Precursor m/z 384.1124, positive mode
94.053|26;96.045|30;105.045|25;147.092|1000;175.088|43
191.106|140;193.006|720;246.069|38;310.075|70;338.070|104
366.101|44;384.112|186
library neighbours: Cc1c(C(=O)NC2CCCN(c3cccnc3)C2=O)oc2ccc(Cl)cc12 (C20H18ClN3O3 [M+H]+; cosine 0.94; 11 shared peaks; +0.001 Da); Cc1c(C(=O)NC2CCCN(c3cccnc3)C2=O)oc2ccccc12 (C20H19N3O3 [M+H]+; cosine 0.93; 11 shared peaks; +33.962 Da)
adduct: [M+H]+
candidate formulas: C16H19F2N5S2 (+0.3 ppm), C20H18ClN3O3 (+3.8 ppm), C17H22ClN3O3S (-5.0 ppm), C15H20F3NO5S (+9.6 ppm); 141 CHNOPSFCl formulas within 10 ppm
formula: C20H18ClN3O3
fragments: 366.101 C20H17ClN3O2+; 338.070 C18H13ClN3O2+; 310.075 C17H13ClN3O+; 193.006 C10H6ClO2+; 147.092 C9H11N2+
neutral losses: H2O (water) to 366.101
smiles: Cc1c(C(=O)NC2CCCN(c3cccnc3)C2=O)oc2c(Cl)cccc12
instrument: Bruker timsTOF Pro 2
collision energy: 40 eV
ccs: 198.9
